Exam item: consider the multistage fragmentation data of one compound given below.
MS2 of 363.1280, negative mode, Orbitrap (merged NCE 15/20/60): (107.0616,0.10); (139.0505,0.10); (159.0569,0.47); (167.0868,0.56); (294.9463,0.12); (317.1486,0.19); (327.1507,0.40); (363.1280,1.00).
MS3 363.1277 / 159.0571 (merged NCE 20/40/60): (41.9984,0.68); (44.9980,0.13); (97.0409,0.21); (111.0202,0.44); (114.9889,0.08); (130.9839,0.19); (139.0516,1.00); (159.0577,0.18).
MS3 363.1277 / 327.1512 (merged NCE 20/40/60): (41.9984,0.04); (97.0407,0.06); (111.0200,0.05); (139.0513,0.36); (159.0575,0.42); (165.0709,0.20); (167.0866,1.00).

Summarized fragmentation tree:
C19H21ClFN2O2-, minus C13H13Cl gives C6H8FN2O2-
C19H21ClFN2O2-, minus ClH gives C19H20FN2O2-
What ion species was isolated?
[M+Cl]-
Provide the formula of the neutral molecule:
C19H21FN2O2
Top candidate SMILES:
CC(NC(=O)C(c1ccccc1)c1ccccc1)C(=O)NCCF
